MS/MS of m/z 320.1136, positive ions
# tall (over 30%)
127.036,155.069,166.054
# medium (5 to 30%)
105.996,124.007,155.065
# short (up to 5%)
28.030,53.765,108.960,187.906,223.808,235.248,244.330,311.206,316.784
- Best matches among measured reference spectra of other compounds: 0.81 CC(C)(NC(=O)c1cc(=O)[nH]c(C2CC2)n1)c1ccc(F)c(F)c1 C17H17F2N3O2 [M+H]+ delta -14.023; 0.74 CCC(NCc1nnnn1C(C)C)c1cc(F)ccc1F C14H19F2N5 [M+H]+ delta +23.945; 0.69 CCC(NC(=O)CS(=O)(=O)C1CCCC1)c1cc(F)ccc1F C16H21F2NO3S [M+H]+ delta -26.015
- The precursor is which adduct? [M+H]+
- Give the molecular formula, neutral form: C14H19F2NO3S
- Which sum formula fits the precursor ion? C14H20F2NO3S+
- Calc. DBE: 5
- Connectivity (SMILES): c1(C(CC)NC(=O)CS(=O)(=O)C(C)C)cc(F)ccc1F
- Any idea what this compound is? N-[1-(2,5-difluorophenyl)propyl]-2-(propane-2-sulfonyl)acetamide
- MS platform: Bruker timsTOF Pro 2
- Energy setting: 20 eV
- CCS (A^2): 176.2
